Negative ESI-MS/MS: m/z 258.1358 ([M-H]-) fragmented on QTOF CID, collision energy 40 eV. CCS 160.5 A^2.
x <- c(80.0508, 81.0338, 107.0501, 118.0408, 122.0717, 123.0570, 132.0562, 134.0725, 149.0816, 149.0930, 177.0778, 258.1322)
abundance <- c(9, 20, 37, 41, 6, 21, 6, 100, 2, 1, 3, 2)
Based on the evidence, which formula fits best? C13H17N5O. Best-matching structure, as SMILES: Cn1cccc1C(=O)N1CCCCC1c1nc[nH]n1.
